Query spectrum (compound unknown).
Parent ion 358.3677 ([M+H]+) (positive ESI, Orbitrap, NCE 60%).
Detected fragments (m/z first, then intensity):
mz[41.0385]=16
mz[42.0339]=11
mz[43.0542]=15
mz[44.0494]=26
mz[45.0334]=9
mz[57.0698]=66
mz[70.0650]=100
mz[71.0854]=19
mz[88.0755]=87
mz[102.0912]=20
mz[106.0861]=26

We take [M+H]+, so the intact neutral weighs 358.3677 - 1.0073 = 357.3604 Da.
C22H47NO2 is the only composition matching at 5 ppm (delta -0.7 ppm, RDBE 0).
What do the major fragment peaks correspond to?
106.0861 C4H12NO2+, loss of C18H36
88.0755 C4H10NO+, loss of C18H38O
70.0650 C4H8N+, loss of C18H40O2
57.0698 C4H9+, loss of C18H39NO2; butyl cation
44.0494 C2H6N+, loss of C20H42O2
Structural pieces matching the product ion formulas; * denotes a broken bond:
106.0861 *N(CCO)CCO
57.0698 *CCCC
Identified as Stearyldiethanolamine (C22H47NO2); SMILES: C(CCCCCCCCCCCCCCC)CCN(CCO)CCO
What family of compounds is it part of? Organonitrogen compounds / Amines
